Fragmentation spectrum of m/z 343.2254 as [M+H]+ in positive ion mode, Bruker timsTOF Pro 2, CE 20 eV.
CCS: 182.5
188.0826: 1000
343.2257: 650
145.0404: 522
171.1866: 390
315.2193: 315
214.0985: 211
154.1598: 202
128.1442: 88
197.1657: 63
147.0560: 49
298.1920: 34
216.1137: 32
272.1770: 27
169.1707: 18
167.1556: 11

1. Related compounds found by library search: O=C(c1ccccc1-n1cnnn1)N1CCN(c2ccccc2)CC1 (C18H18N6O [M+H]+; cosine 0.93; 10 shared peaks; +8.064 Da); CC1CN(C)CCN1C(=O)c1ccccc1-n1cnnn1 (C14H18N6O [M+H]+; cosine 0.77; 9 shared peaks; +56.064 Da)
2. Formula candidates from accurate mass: C20H32F2S (-3.4 ppm), C18H26N6O (+3.8 ppm), C17H30N2O5 (+7.7 ppm); 24 CHNOPSFCl formulas within 10 ppm
3. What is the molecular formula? C18H26N6O
4. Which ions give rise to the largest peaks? 197.1657 C11H21N2O+, 171.1866 C10H23N2+, 154.1598 C10H20N+, 128.1442 C8H18N+
5. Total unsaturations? 9
6. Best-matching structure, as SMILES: CC(C)(C)CCN1CCN(C(=O)c2ccccc2-n2cnnn2)CC1
